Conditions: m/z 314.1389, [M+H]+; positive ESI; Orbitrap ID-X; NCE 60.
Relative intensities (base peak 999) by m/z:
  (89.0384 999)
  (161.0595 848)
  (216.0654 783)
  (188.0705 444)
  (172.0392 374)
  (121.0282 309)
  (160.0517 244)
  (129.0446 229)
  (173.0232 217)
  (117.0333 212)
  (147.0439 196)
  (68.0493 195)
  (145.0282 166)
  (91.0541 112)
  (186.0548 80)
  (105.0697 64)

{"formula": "C18H19NO4", "smiles": "O=C(c1cc(=O)c2ccccc2o1)N1CCOC12CCCCC2"}
